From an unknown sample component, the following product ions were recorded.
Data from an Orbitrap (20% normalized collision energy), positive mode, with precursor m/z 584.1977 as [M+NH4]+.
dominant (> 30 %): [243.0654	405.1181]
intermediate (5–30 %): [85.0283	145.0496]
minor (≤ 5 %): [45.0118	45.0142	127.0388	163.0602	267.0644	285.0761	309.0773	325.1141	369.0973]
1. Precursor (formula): C26H34NO14+
2. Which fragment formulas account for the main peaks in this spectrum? 405.1181 C20H21O9+; 243.0654 C14H11O4+; 163.0602 C6H11O5+; 145.0496 C6H9O4+; 127.0388 C6H7O3+; 85.0283 C4H5O2+
3. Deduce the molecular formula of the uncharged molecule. C26H30O14
4. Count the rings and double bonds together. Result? 12
5. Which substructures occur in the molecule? phenol; alcohol; glycoside; benzene ring; furan
6. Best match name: Mulberroside F
7. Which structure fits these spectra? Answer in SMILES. OCC1OC(Oc2cc(O)cc(-c3cc4ccc(OC5OC(CO)C(O)C(O)C5O)cc4o3)c2)C(O)C(O)C1O
